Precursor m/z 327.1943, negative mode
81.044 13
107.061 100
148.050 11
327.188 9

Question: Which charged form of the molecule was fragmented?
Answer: [M-H]-
Question: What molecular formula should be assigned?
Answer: C17H24N6O
Question: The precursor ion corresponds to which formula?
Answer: C17H23N6O-
Question: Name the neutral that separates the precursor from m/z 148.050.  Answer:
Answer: C10H17N3
Question: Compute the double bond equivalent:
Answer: 9
Question: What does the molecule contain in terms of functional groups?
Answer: tertiary amine; urea; pyridine; piperazine; imidazole
Question: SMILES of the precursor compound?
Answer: CCN1CCN(C(=O)Nc2ccncc2C)CC1c1nccn1C
Question: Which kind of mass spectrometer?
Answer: Bruker timsTOF Pro 2
Question: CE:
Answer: 40 eV
Question: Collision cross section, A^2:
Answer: 184.0
